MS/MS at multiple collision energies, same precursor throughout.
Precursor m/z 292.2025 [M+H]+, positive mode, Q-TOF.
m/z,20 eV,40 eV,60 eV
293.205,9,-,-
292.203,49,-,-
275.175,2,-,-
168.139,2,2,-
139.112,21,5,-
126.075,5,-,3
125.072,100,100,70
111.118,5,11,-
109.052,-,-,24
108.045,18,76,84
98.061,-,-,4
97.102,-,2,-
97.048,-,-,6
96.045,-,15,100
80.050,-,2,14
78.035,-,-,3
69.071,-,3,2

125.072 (C6H9N2O+) is most intense at low collision energy but is overtaken by 96.045 (C5H6NO+) at high collision energy.
Q: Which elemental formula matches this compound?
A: C16H25N3O2
Q: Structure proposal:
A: NCC(C(=O)NCc1cncc(O)c1)C1CCCCCC1
